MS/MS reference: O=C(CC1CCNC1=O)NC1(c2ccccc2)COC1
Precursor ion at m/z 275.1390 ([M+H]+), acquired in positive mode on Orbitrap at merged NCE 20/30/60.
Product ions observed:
55.0176	11	C3H3O+
55.0540	10	C4H7+
79.0539	14	C6H7+
91.0539	16	C7H7+
95.0488	7	C6H7O+
97.0757	15	C5H9N2+
98.0597	12	C5H8NO+
103.0538	16	C8H7+
105.0696	33	C8H9+
115.0540	7	C9H7+
125.0709	100	C6H9N2O+
126.0548	24	C6H8NO2+
132.0807	16	C9H10N+
133.0648	45	C9H9O+
150.0914	13	C9H12NO+
275.1398	24	C15H19N2O3+
